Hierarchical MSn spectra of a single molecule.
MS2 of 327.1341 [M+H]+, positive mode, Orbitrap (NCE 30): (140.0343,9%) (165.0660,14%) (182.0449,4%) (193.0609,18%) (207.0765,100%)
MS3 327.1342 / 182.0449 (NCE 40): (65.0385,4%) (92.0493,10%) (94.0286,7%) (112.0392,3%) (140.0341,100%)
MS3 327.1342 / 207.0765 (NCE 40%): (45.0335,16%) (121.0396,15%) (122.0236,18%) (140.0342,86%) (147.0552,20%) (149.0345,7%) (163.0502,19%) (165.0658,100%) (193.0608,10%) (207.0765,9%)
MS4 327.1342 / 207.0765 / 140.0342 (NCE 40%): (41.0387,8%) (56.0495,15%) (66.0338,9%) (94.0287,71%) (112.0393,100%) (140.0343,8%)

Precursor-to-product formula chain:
C18H19N2O4+, minus C8H8O gives C10H11N2O3+
Best-fit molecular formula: C18H18N2O4. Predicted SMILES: COC(=O)c1cccc(C(=O)N2CCOc3ccccc3C2C)n1.
